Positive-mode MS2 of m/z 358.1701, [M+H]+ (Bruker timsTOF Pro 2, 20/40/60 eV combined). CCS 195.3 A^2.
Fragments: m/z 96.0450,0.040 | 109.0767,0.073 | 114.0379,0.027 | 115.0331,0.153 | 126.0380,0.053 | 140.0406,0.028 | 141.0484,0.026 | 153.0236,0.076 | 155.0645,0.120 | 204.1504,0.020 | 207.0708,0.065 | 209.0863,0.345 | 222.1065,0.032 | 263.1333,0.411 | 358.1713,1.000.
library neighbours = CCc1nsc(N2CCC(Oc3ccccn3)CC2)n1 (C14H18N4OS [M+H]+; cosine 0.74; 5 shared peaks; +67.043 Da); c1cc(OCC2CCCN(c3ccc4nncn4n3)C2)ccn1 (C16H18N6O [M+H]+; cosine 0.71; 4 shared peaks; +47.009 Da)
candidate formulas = C18H23N5OS (+1.4 ppm), C13H18F3N9 (-2.5 ppm), C10H27N7O3S2 (+3.2 ppm), C10H24FN7O4S (+9.4 ppm); 51 CHNOPSFCl formulas within 10 ppm
formula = C18H23N5OS
precursor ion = C18H24N5OS+
rdbe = 10
smiles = CC(C)(C)c1cn2nc(N3CCC(Oc4ccccn4)CC3)sc2n1
